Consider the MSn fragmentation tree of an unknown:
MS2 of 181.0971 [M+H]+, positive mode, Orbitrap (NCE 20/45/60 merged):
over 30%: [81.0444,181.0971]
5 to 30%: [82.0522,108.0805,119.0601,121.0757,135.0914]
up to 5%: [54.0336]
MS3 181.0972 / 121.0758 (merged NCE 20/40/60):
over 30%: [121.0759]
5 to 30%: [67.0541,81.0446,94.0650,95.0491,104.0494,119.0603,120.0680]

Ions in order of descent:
C9H13N2O2+, minus C2H4O2 gives C7H9N2+
Question: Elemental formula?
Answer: C9H12N2O2
Question: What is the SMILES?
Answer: O=C(O)CC1CCn2cncc2C1
